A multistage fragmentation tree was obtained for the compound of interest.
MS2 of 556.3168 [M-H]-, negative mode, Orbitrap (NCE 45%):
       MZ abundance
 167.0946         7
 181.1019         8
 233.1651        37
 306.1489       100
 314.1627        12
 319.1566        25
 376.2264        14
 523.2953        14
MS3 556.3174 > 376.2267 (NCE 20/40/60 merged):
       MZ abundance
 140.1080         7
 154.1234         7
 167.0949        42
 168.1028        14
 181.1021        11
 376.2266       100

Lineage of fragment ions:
C34H42N3O4- -(C9H12N2O2)-> C25H30NO2-
What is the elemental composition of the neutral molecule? C34H43N3O4
What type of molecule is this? Amino acids, peptides, and analogues
Predicted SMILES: Cc1cc(CCCC(CC(=O)NO)C(=O)NC(C(=O)NC(C)c2ccccc2)C(C)(C)C)ccc1-c1ccccc1
